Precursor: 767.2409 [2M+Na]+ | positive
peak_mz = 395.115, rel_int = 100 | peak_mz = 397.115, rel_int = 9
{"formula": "C18H20N4O3S", "precursor_ion": "C36H40N8NaO6S2+", "instrument": "Bruker timsTOF Pro 2", "collision_energy": "40 eV", "ccs": "262.9"}
